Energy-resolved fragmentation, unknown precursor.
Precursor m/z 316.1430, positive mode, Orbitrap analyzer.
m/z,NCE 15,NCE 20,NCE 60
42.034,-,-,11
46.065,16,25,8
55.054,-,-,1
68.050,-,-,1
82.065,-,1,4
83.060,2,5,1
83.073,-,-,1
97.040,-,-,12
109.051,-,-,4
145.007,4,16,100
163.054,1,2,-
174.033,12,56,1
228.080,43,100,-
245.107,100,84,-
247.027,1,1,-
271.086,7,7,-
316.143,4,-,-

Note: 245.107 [C9H17N4O2S+] is the top peak at low CE, replaced by 145.007 [C4H5N2O2S+] once the energy is high.
By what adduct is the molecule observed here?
[M+H]+
Which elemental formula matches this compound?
C12H21N5O3S
Structure, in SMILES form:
CCNC(=O)NC1CCN(S(=O)(=O)c2cnn(C)c2)CC1
